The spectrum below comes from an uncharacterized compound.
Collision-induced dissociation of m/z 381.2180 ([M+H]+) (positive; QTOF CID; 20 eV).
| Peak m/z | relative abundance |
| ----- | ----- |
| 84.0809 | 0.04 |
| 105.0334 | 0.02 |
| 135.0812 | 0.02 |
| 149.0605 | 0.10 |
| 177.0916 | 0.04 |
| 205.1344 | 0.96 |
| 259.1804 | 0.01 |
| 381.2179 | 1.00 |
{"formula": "C23H28N2O3", "smiles": "C1CC(NC(=O)c2ccccc2)CCN1C(=O)CCc1ccccc1OCC"}
